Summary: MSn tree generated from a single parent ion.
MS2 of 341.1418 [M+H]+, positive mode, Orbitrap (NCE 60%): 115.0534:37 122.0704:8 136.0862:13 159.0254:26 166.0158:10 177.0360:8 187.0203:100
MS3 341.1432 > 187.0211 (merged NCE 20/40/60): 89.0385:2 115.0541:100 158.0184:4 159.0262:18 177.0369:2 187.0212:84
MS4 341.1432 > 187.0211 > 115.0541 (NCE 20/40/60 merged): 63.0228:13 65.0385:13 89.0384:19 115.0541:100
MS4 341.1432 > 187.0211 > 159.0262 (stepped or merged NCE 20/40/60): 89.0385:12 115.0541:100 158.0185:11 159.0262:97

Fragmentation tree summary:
C18H21N4OS+ -(C7H14N4)-> C11H7OS+ -(CO)-> C10H7S+
formula: C18H20N4OS
smiles: O=C(NC(Cn1nccn1)C(C)C)c1ccc(-c2ccsc2)cc1
